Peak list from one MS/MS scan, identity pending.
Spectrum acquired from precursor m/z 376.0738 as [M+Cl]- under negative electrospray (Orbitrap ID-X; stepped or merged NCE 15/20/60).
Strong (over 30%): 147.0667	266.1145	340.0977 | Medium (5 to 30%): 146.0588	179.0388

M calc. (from [M+Cl]-): 376.0738 - 34.9694 = 341.1044 Da
Within 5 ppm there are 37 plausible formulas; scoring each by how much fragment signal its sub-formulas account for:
C10H15F4N7S -0.5 ppm, 62%
C13H17FN5O3P -2.7 ppm, 85%
C14H17ClFN5O2 -3.2 ppm, 85%
C15H15N7OS -4.3 ppm, 100%
C15H15N7OS was retained as the molecular formula: -4.3 ppm, RDBE 12, best fragment agreement.
Annotated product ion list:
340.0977 C15H14N7OS-, loss of hydrogen chloride (ClH)
147.0667 C7H7N4-, loss of C8H8ClN3OS
146.0588 C7H6N4-, loss of C8H9ClN3OS
Interpreted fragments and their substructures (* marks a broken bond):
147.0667 *c1nc2nc(C)cc(C)n2n1
146.0588 *c1nc2nc(C)cc(C)n2n1
Note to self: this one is Cc1cc(C)n2nc(SCC(=O)NN=Cc3cccnc3)nc2n1, C15H15N7OS.
